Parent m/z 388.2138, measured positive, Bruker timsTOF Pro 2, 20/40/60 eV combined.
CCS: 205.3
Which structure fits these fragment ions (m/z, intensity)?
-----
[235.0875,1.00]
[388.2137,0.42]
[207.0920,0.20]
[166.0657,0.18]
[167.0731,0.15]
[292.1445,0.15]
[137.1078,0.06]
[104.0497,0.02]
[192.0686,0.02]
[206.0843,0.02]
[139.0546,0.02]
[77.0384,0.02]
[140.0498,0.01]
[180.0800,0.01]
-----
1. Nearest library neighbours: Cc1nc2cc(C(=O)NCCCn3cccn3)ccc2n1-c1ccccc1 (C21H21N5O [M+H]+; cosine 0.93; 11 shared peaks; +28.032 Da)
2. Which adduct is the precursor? [M+H]+
3. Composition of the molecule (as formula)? C23H25N5O
4. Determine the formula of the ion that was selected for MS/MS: C23H26N5O+
5. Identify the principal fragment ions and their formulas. 292.1445 C18H18N3O+, 235.0875 C15H11N2O+, 207.0920 C14H11N2+
6. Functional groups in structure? amide; benzene ring; imidazole; pyrazole
7. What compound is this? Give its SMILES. Cc1cc(C)n(CCCNC(=O)c2ccc3c(c2)nc(C)n3-c2ccccc2)n1
8. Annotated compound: N-[3-(3,5-dimethyl-1H-pyrazol-1-yl)propyl]-2-methyl-1-phenyl-1H-1,3-benzodiazole-5-carboxamide
